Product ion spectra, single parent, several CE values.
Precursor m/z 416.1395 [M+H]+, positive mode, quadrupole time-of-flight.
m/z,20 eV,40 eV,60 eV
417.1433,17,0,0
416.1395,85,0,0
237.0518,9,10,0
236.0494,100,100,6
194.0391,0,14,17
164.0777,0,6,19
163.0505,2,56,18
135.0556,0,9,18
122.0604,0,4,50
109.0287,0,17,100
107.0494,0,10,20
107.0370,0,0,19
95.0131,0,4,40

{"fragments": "194.0391 C8H8N3OS+, 163.0505 C8H7N2O2+, 135.0556 C7H7N2O+, 122.0604 C7H8NO+, 109.0287 C6H5O2+, 95.0131 C5H3O2+", "formula": "C19H21N5O4S", "smiles": "Cc1occc1-c1nnc(SCC(=O)N2CCN(C(=O)c3ccco3)CC2)n1C"}
